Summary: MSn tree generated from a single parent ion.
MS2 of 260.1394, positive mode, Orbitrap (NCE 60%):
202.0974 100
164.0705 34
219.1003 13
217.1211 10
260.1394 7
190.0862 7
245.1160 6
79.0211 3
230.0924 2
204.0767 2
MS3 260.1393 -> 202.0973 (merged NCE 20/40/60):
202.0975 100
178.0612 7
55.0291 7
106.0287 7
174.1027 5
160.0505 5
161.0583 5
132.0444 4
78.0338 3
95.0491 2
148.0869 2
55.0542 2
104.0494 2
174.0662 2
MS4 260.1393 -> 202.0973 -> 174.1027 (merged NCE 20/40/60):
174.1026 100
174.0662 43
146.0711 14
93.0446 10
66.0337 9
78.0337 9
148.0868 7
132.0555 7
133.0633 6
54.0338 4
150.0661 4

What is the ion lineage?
C14H18N3O2+ -(C3H6O)-> C11H12N3O+ -(CO)-> C10H12N3+
ADDUCT	[M+H]+
FORMULA	C14H17N3O2
SMILES	O(C)c1cc(OC)cc(-c2nnc3n2CCCC3)c1
